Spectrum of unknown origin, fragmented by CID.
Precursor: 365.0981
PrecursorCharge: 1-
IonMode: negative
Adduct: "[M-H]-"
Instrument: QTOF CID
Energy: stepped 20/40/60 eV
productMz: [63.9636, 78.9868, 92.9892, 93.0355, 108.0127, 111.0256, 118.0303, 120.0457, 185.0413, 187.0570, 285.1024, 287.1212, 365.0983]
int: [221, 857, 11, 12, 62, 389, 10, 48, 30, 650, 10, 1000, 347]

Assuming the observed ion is [M-H]-, M is 365.0981 + 1.0073 = 366.1054 Da.
Formula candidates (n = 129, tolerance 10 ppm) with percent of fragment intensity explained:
C18H23O4PS -0.2 ppm, 98%
C10H19FN8O2S2 -0.7 ppm, 100%
C19H23ClO3S -0.7 ppm, 96%
C16H17F2N4O2P -0.9 ppm, 93%
C17H19FN2O4S +1.1 ppm, 100%
Fragments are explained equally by C17H19FN2O4S and C10H19FN8O2S2; identified formula C17H19FN2O4S (+1.1 ppm, RDBE 9).
Can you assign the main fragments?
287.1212 C16H16FN2O2-, loss of CH2O2S
187.0570 C12H8FO-, loss of C5H10N2O3S
120.0457 C7H6NO-, loss of C10H12FNO3S
111.0256 C6H4FO-, loss of C11H14N2O3S
108.0127 C2H6NO2S-, loss of C15H12FNO2
78.9868 CH3O2S-, loss of C16H15FN2O2
63.9636 O2S-, loss of C17H18FN2O2
Hence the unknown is CN(CC(=O)NCc1ccc(Oc2ccc(F)cc2)cc1)S(C)(=O)=O, corresponding to C17H19FN2O4S.
